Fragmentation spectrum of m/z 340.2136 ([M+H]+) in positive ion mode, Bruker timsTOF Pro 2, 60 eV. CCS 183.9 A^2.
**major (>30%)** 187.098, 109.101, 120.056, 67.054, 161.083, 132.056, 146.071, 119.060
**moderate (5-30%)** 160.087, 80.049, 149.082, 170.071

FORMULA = C19H25N5O
SMILES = Cc1cc2c(N3CC(NC(=O)C4(C)CC5CCC4C5)C3)nccn2n1
